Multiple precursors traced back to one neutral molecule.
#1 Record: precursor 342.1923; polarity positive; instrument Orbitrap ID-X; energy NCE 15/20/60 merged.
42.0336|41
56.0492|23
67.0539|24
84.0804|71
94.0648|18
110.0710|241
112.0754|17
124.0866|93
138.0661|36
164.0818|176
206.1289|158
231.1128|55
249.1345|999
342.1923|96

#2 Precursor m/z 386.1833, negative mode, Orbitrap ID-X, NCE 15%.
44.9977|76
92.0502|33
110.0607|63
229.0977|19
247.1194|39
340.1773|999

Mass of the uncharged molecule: 341.1850 from 342.1923 as [M+H]+, 341.1851 from 386.1833 as [M+HCOO]-.
1. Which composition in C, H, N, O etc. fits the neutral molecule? C18H23N5O2
2. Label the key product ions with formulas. from the [M+HCOO]- precursor, 340.1773 C18H22N5O2-; 247.1194 C12H15N4O2-; 110.0607 C6H8NO-; 92.0502 C6H6N-
3. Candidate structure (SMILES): CN(C(=O)C1CCCN(C(=O)Nc2ccccc2)C1)c1cnn(C)c1
